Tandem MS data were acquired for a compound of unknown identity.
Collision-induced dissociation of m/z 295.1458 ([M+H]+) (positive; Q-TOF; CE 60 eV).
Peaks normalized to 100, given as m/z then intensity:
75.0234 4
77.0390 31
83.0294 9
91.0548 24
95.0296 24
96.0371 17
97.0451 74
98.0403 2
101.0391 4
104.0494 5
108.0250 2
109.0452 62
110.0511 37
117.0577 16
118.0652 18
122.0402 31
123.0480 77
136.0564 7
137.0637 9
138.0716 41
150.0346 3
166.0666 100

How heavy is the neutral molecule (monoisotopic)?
294.1380
Assign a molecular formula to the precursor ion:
C15H20FN2O3+
Peak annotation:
166.0666 C9H9FNO+; 138.0716 C8H9FN+; 123.0480 C7H6FN+; 122.0402 C7H5FN+; 109.0452 C7H6F+; 97.0451 C6H6F+; 95.0296 C6H4F+; 77.0390 C6H5+
Which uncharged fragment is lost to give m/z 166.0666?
C6H11NO2
Provide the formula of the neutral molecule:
C15H19FN2O3
Hydrogen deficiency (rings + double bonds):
7
Anyone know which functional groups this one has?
carboxylic acid, amide, aniline nitrogen, benzene ring, pyrrolidine, aryl fluoride
SMILES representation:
CC1CN(C(=O)c2ccc(N(C)C)cc2F)CC1C(=O)O
